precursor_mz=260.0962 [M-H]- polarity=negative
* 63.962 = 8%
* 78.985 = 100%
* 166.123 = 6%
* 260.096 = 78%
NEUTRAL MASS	261.1035
FORMULA	C11H19NO4S
GROUPS	amide, sulfone
SMILES	C1(NC(=O)C2(CS(C)(=O)=O)COC2)CCCC1
INSTRUMENT	Orbitrap ID-X
COLLISION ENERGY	20% (normalized)
